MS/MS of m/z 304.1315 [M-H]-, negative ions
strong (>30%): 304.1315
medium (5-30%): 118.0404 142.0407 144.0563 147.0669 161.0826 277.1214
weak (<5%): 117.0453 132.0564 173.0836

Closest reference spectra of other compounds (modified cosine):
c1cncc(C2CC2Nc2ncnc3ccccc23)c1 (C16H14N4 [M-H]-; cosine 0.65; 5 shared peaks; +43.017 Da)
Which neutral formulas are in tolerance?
C16H15N7 (-0.4 ppm), C10H22F3N3O2S (+1.0 ppm), C9H21F2N3O6 (-3.5 ppm); 28 CHNOPSFCl formulas within 10 ppm
Top-ranked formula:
C16H15N7
Write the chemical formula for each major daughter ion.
277.1214 C15H13N6-, 161.0826 C8H9N4-, 147.0669 C7H7N4-, 144.0563 C8H6N3-, 118.0404 C6H4N3-
Connectivity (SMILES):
Cc1cc2c(N3CC(Nc4ncccc4C#N)C3)nccn2n1
MS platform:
Bruker timsTOF Pro 2
Energy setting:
20 eV
Collision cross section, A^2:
177.9
